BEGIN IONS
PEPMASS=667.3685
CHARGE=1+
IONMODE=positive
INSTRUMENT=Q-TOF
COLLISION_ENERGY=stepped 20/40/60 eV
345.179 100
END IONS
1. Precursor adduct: [2M+Na]+
2. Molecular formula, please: C17H26N2O4
3. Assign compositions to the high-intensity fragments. 345.179 C17H26N2NaO4+
4. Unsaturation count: 6
